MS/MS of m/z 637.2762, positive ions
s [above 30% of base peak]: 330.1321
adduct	[2M+Na]+
formula	C16H21NO5
fragments	330.1321 C16H21NNaO5+
instrument	Bruker timsTOF Pro 2
collision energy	stepped 20/40/60 eV
ccs	230.1
